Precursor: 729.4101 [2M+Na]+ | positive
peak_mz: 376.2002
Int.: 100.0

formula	C21H27N3O2
instrument	Bruker timsTOF Pro 2
collision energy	40 eV
ccs	275.2
